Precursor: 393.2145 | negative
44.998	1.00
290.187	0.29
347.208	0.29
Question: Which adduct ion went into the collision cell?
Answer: [M+HCOO]-
Question: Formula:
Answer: C18H28N4O3
Question: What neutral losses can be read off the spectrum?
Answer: CH2O2 (formic acid from the adduct) to 347.208
Question: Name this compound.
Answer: N-{[1-(2-hydroxy-2-phenylethyl)piperidin-4-yl]methyl}-2-[(methylcarbamoyl)amino]acetamide
Question: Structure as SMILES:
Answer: C(NC(=O)NC)C(=O)NCC1CCN(CC(O)c2ccccc2)CC1
Question: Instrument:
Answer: Orbitrap ID-X
Question: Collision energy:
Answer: NCE 20
